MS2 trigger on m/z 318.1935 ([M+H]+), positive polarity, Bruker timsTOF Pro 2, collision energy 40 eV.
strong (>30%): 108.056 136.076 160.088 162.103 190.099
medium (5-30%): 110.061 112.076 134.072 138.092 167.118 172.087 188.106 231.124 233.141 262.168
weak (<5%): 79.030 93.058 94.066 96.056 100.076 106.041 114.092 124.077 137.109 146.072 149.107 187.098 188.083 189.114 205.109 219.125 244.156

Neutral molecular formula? C16H23N5O2
SMILES: C(=O)(CC)N1CCN(C(=O)C2CCN(c3cnccn3)CC2)C1
